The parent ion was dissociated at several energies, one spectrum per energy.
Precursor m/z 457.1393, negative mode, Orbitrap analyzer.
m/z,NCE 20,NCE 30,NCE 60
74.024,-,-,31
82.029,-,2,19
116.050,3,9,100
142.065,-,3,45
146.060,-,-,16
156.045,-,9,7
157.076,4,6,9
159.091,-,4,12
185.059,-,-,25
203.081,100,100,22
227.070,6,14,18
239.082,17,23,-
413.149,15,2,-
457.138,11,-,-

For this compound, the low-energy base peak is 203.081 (C11H11N2O2-) and the high-energy base peak is 116.050 (C8H6N-).
Q: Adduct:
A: [M-H]-
Q: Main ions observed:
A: 413.149 C25H21N2O4-, 227.070 C14H11O3-, 203.081 C11H11N2O2-, 185.059 C12H9O2-, 159.091 C10H11N2-, 142.065 C10H8N-, 116.050 C8H6N-, 82.029 C4H4NO-
Q: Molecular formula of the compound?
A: C26H22N2O6
Q: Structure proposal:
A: c1ccc2c(CC(NC(=O)Cc3c(C)c4cc5c(C)coc5cc4oc3=O)C(=O)O)c[nH]c2c1
Q: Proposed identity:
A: EiM07-29544
